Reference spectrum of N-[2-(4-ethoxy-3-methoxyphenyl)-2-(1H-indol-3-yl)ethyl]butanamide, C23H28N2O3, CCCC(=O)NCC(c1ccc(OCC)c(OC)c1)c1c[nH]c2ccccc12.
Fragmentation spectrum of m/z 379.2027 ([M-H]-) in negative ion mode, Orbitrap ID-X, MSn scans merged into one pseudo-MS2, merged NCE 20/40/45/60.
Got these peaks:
{"mzs": [235.0627, 207.0681, 236.0705, 206.0602, 250.0862, 178.0655, 234.0550, 208.0759, 179.0733, 180.0811, 119.0135, 196.0760, 379.2000, 152.0500, 205.0524, 166.0655, 170.0604, 177.0576], "intensities": [100, 67, 45, 40, 27, 24, 18, 14, 8, 6, 6, 5, 5, 4, 4, 4, 3, 2]}
